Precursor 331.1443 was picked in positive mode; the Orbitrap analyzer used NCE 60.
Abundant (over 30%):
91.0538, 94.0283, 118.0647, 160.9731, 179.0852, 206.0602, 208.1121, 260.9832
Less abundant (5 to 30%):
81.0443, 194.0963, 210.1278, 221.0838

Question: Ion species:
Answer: [M+H-H2O]+
Question: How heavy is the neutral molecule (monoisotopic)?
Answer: 348.1474
Question: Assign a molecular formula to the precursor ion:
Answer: C21H19N2O2+
Question: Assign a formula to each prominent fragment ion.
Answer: 208.1121 C15H14N+; 179.0852 C14H11+; 118.0647 C8H8N+; 94.0283 C5H4NO+; 91.0538 C7H7+
Question: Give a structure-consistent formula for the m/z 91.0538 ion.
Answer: C7H7+
Question: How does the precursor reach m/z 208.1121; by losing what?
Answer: C6H5NO2
Question: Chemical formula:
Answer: C21H20N2O3
Question: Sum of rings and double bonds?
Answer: 13
Question: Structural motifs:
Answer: amide; alcohol; benzene ring; furan
Question: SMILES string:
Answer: Cc1ccc(C(O)(C(=O)NN=Cc2ccco2)c2ccc(C)cc2)cc1
Question: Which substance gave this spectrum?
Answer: N'-(2-furylmethylene)-2-hydroxy-2,2-bis(4-methylphenyl)acetohydrazide
